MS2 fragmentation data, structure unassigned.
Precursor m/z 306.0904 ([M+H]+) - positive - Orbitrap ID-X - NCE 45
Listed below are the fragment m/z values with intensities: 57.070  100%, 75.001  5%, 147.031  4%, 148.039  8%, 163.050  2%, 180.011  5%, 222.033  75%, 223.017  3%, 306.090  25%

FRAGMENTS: 222.033 C9H8N3O2S+; 57.070 C4H9+
FORMULA: C14H15N3O3S
SMILES: CC(C)(C)C(=O)Nc1nnc(-c2ccc3c(c2)OCO3)s1
